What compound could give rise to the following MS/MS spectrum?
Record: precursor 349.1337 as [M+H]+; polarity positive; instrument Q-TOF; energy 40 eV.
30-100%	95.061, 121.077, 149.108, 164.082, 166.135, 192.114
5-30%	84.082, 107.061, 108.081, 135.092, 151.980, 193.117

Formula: C16H20N4O3S
Smiles: COC(=O)c1csc(NC(=O)N2CCC(c3ccnn3C)CC2)c1
